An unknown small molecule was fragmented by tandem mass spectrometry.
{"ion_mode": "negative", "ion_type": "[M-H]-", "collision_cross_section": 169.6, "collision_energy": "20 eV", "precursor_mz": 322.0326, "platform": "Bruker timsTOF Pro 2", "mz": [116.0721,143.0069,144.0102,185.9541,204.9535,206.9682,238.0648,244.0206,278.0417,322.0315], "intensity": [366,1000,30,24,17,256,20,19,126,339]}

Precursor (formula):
C12H14ClFNO4S-
Neutral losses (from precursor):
CO2 (carbon dioxide) to 278.0417
Predicted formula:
C12H15ClFNO4S
RDBE:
5
SMILES:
CCCN(CC(=O)O)S(=O)(=O)Cc1c(F)cccc1Cl
